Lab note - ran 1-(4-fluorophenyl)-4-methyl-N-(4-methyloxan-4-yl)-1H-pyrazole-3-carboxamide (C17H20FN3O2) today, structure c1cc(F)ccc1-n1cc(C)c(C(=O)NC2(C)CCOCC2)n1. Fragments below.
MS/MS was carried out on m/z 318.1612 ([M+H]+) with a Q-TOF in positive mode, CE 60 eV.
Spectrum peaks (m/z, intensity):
           MZ abundance (%)
---------------------------
       95.030            34
      122.041            39
      128.050             9
      135.049            26
      146.041            46
      148.057            33
      155.061            17
      158.041             6
      160.044            19
      173.051             8
      175.067             7
      203.062           100
